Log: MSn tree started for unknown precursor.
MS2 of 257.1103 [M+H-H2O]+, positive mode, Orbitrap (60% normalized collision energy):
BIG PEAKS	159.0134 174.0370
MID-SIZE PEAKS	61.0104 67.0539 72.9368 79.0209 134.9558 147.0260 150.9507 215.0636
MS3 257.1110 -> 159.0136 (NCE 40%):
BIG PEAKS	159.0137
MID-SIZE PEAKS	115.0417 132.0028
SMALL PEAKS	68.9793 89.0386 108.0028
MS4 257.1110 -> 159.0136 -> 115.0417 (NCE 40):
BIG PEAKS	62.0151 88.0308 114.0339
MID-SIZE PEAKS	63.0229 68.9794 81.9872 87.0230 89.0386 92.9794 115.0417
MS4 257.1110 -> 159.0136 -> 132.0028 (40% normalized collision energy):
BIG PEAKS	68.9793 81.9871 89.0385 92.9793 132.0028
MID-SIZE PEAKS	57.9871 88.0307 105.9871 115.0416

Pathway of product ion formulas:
C15H17N2S+ -(C6H12N)-> C9H5NS+ -(CS)-> C8H5N+
C15H17N2S+ -(C6H12N)-> C9H5NS+ -(CHN)-> C8H4S+
Give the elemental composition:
C15H18N2OS
Elucidated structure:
CN(C(=O)c1cc2ccccc2s1)C(CN)C1CC1
